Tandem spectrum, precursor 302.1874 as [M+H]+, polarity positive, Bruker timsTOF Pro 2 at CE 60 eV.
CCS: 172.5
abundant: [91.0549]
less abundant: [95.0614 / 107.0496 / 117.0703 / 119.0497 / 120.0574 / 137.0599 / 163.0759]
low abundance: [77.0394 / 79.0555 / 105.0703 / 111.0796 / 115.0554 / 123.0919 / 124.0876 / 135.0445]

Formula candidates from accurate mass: C16H28ClNO2 (-2.4 ppm), C17H23N3O2 (+3.6 ppm), C12H21F2N7 (-8.4 ppm); 17 CHNOPSFCl formulas within 10 ppm. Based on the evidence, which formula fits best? C17H23N3O2. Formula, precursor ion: C17H24N3O2+. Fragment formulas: 163.0759 C10H11O2+; 119.0497 C8H7O+; 91.0549 C7H7+. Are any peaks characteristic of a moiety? 91.0549 = benzyl/tropylium, 77.0394 = phenyl. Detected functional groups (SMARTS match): benzene ring; pyrazole. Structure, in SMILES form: O1CCOc2cc(C(C)Nc3c(C)nn(CC)c3C)ccc21. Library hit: N-[1-(2,3-dihydro-1,4-benzodioxin-6-yl)ethyl]-1-ethyl-3,5-dimethyl-1H-pyrazol-4-amine.
